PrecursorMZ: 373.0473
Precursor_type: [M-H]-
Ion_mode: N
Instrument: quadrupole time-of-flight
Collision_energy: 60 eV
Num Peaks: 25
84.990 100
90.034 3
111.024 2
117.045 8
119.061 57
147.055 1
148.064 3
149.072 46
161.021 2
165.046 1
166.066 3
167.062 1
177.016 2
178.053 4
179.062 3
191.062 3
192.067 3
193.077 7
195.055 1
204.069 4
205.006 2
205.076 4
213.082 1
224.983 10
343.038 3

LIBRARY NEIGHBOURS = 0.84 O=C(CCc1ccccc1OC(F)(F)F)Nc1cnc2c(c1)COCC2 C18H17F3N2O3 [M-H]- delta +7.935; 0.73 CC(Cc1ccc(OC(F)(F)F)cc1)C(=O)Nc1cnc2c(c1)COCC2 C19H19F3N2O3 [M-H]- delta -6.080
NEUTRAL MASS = 374.0548
FORMULA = C15H13F3N2O4S
PRECURSOR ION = C15H12F3N2O4S-
FRAGMENTS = 149.072 C8H9N2O-, 119.061 C7H7N2-, 84.990 CF3O-
SMILES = O=S(=O)(Nc1cnc2c(c1)COCC2)c1cccc(OC(F)(F)F)c1
